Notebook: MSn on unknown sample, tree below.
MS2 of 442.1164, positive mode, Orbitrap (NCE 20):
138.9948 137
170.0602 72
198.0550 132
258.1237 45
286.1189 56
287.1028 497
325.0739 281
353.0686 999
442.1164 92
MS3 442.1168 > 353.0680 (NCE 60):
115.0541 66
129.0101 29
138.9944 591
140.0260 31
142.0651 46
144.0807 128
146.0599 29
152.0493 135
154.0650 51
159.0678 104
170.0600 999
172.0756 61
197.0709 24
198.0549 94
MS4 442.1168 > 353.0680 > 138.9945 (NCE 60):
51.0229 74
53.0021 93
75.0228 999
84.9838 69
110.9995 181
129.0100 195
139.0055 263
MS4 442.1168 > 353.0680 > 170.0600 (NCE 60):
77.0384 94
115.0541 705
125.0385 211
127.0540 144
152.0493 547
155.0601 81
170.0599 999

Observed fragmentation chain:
C22H21ClN3O5+ -(C3H7NO2)-> C19H14ClN2O3+ -(C12H10N2O2)-> C7H4ClO+
C22H21ClN3O5+ -(C3H7NO2)-> C19H14ClN2O3+ -(C8H6ClNO2)-> C11H8NO+
1. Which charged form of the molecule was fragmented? [M+H]+
2. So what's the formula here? C22H20ClN3O5
3. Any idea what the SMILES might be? CC(NC(=O)C(Cc1cc(=O)[nH]c2ccccc12)NC(=O)c1ccc(Cl)cc1)C(=O)O
